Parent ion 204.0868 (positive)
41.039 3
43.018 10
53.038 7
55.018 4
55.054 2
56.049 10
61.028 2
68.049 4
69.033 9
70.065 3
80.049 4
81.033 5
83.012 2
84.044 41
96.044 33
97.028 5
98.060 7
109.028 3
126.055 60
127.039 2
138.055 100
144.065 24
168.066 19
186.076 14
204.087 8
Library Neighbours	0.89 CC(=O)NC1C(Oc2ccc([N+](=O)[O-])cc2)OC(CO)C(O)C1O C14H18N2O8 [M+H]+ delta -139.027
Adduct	[M+H-H2O]+
Neutral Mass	221.0899
Candidate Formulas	C8H15NO6 (+0.7 ppm), C9H19NOS2 (-3.2 ppm)
Formula	C8H15NO6
Fragments	144.065 C6H10NO3+; 138.055 C7H8NO2+; 126.055 C6H8NO2+; 96.044 C5H6NO+; 84.044 C4H6NO+
Rdbe	2
Smiles	C1(O)C(CO)OC(O)C(NC(C)=O)C1O
Reported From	Homo sapiens, Escherichia coli, Caenorhabditis elegans
Instrument	Orbitrap ID-X
Collision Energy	stepped or merged NCE 15/20/60
